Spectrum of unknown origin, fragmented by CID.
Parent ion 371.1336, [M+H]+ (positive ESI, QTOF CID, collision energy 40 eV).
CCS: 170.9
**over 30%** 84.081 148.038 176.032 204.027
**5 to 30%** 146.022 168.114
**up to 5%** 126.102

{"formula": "C16H17F3N4O3", "smiles": "Cc1nc(C2CCCCN2C(=O)Cn2cccc(C(F)(F)F)c2=O)no1"}
